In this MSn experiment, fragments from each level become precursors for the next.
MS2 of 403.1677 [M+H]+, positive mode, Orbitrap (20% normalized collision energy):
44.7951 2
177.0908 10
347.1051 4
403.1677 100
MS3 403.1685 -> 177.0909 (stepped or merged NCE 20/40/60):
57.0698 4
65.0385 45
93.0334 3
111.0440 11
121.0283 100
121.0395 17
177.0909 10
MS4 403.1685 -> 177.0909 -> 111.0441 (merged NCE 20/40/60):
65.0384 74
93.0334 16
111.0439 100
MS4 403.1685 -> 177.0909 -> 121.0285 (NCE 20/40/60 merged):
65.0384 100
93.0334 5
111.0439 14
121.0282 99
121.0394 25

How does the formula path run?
C21H27N2O4S+ -(C10H14N2O2S)-> C11H13O2+ -(C4H8)-> C7H5O2+
{"formula": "C21H26N2O4S", "smiles": "CCCCOc1ccc(C(=O)Nc2ccc(N3CCCCS3(=O)=O)cc2)cc1"}
